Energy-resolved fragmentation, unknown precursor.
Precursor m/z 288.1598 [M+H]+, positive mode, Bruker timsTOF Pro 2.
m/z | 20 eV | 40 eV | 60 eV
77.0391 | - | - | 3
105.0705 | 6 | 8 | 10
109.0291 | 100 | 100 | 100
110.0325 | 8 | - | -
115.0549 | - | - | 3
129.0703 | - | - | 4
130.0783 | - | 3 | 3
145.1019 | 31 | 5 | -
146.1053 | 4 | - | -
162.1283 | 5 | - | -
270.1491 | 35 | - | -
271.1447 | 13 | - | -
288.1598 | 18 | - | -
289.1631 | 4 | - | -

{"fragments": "270.1491 C17H20NO2+; 145.1019 C11H13+; 109.0291 C6H5O2+", "formula": "C17H21NO3", "name": "N-{3-hydroxy-2-[(4-methylphenyl)methyl]propyl}-2-methylfuran-3-carboxamide", "smiles": "Cc1ccc(CC(CO)CNC(=O)c2ccoc2C)cc1"}
